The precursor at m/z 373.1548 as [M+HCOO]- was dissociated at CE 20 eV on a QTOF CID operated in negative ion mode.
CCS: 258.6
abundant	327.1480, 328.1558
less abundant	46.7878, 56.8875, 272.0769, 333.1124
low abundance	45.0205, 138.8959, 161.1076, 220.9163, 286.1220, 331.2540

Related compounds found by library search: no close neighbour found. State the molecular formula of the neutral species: C14H24N4O3S. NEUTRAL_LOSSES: CH2O2 (formic acid from the adduct) to 327.1480. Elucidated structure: NS(=O)(=O)c1cnn(CCC(=O)NCCC2CCCCC2)c1.
